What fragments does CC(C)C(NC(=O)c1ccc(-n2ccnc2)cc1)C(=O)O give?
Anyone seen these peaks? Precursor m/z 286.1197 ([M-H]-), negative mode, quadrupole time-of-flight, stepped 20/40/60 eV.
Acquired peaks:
143.0614 ... 100.0 = C9H7N2-, 242.1307 ... 60.5 = C14H16N3O-, 286.1208 ... 22.2 = C15H16N3O3-, 67.0308 ... 8.6 = C3H3N2-
CCS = 175.6
